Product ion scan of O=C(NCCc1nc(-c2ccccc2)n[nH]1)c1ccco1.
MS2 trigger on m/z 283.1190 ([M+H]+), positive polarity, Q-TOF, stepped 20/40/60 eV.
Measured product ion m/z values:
(77.0386, 5) [C6H5+],(95.0130, 40) [C5H3O2+],(104.0498, 11),(119.0609, 5),(172.0879, 100) [C10H10N3+],(215.0938, 5) [C11H11N4O+],(265.1086, 6) [C15H13N4O+],(283.1196, 45) [C15H15N4O2+]
CCS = 163.4
